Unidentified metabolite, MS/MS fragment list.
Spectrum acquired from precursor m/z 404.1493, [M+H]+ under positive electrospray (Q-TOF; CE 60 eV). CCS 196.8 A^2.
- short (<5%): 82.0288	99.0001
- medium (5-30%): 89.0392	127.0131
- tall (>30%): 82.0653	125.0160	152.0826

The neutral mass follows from [M+H]+ as 404.1493 - 1.0073 = 403.1420 Da.
formula_candidates=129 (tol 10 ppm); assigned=C19H22ClN5O3; error=+2.2 ppm; rdbe=11
Assigned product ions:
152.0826 C7H10N3O+, loss of C12H13ClN2O2
125.0160 C7H6Cl+, loss of C12H17N5O3; chlorobenzyl
89.0392 C7H5+, loss of C12H18ClN5O3
82.0653 C5H8N+, loss of C14H15ClN4O3
In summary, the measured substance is O=C(Cn1nc2n(c1=O)CCCC2)N1CCN(Cc2ccc(Cl)cc2)C(=O)C1, of composition C19H22ClN5O3.
